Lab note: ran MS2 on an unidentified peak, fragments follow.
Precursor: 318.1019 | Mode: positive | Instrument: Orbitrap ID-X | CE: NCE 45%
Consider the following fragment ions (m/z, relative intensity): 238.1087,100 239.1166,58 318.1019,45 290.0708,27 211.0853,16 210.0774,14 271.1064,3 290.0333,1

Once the [M+H]+ adduct is accounted for, M = 318.1019 - 1.0073 = 317.0946 Da.
Q: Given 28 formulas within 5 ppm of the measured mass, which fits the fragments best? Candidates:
C14H15N5O2S -0.1 ppm, 100%
C10H20FNO7S +0.5 ppm, 100%
C9H18F2N3O5P -1.9 ppm, 98%
C9H10F3N9O -4.5 ppm, 60%
Tie-break: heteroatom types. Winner C14H15N5O2S (-0.1 ppm, RDBE 10); runner-up C10H20FNO7S needs more element kinds.
Major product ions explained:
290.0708 C12H12N5O2S+, loss of ethylene (C2H4)
239.1166 C13H13N5+, loss of CH3O2S
238.1087 C13H12N5+, loss of CH4O2S
210.0774 C11H8N5+, loss of C3H8O2S
Substructure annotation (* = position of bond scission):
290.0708 *n1cnc2c(Nc3ccc(S(C)(=O)=O)cc3)ncnc21
239.1166 *c1ccc(Nc2ncnc3c2ncn3CC)cc1
238.1087 *c1ccc(Nc2ncnc3c2ncn3CC)cc1
210.0774 *c1ccc(Nc2ncnc3c2ncn3*)cc1
Name: 9-ethyl-N-(4-methanesulfonylphenyl)-9H-purin-6-amine; Formula: C14H15N5O2S; SMILES: CCn1cnc2c(Nc3ccc(S(C)(=O)=O)cc3)ncnc21
